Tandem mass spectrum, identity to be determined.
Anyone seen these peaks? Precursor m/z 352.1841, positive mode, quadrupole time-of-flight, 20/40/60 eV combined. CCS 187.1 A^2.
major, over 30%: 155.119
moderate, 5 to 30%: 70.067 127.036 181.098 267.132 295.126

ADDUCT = [M+H]+
PRECURSOR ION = C18H24F2N3O2+
FRAGMENTS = 295.126 C15H17F2N2O2+; 267.132 C14H17F2N2O+; 181.098 C9H13N2O2+; 155.119 C8H15N2O+; 127.036 C7H5F2+; 70.067 C4H8N+
FORMULA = C18H23F2N3O2
RDBE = 8
SMILES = N(C(=O)C1CCCN1C(=O)NC(CC)c1cc(F)ccc1F)C1CC1
